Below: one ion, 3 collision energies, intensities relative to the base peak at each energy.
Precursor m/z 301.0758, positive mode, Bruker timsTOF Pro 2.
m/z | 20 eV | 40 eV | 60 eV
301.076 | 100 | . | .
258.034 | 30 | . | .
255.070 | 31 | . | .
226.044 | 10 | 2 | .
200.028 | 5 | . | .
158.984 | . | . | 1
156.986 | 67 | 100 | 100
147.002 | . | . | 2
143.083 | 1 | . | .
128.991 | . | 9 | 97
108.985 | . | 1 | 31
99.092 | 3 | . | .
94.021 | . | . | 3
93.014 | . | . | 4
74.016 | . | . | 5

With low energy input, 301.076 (C13H15ClFN2O3+) is the prominent product ion; with high energy input, 156.986 (C7H3ClFO+) is.
Q: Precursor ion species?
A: [M+H]+
Q: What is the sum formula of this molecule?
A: C13H14ClFN2O3
Q: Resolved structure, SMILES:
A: Fc1cccc(Cl)c1C(=O)N1CCN(CC(=O)O)CC1
